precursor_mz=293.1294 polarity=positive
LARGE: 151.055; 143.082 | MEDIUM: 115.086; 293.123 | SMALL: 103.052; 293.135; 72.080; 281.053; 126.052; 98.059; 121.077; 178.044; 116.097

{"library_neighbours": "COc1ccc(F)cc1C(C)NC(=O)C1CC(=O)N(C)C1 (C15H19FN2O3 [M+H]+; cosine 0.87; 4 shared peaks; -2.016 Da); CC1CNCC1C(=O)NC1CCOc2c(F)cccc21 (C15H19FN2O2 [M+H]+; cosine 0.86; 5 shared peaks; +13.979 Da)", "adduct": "[M+H-CH3OH]+", "neutral_mass": "324.1485", "formula": "C16H21FN2O4", "fragments": "151.055 C9H8FO+; 143.082 C6H11N2O2+; 115.086 C5H11N2O+", "smiles": "N(C(=O)NCC(C)(C)C(=O)OC)C1CCOc2ccc(F)cc21", "instrument": "Bruker timsTOF Pro 2", "collision_energy": "20 eV", "ccs": "162.6"}
